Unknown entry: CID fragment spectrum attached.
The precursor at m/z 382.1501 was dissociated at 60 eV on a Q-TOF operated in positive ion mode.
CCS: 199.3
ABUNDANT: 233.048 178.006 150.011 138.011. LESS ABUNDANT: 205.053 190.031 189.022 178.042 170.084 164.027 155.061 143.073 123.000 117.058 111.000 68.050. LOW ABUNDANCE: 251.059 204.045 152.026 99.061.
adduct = [M+H]+
formula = C19H22ClF2N3O
groups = amide, benzene ring, imidazole, aryl chloride
name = 2-(4-chlorophenyl)-N-(4,4-difluorocyclohexyl)-5-ethyl-N-methyl-1H-imidazole-4-carboxamide
smiles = CCc1[nH]c(-c2ccc(Cl)cc2)nc1C(=O)N(C)C1CCC(F)(F)CC1
